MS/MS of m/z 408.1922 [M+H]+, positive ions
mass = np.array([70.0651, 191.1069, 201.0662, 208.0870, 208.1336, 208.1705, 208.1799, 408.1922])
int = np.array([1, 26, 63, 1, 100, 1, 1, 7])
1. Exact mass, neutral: 407.1845
2. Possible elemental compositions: C15H27ClFN7O3 (+0.3 ppm), C23H25N3O4 (+1.0 ppm), C13H31F2N5O3S2 (+3.2 ppm), C18H34ClN3OS2 (+4.3 ppm), C17H34N3O2PS2 (+4.7 ppm); 52 CHNOPSFCl formulas within 5 ppm
3. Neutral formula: C23H25N3O4
4. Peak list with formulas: 208.1336 C12H18NO2+, 201.0662 C11H9N2O2+, 191.1069 C12H15O2+
5. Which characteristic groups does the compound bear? amide; methoxy; benzene ring; pyrrolidine; pyrimidine
6. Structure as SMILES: COc1ccc(C2CCCN2C(=O)CCc2nc(=O)c3ccccc3[nH]2)cc1OC
7. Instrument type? Orbitrap ID-X
8. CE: 20% (normalized)
